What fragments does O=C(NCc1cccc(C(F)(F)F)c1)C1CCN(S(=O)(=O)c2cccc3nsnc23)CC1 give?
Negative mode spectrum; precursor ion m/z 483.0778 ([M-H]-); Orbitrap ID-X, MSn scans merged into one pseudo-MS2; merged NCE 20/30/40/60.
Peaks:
S [30-100%] | 91.0302 / 135.0022 [C6H3N2S-] / 150.9969 / 198.9631
M [5-30%] | 50.0035 [C3N-] / 57.9756 [CNS-] / 119.0251 / 150.0127 / 153.0123 / 213.9745 [C6H4N3O2S2-]
W [0-5%] | 77.9655 [NO2S-] / 92.0142 / 103.0302 / 118.0411 / 123.0023 / 123.9862
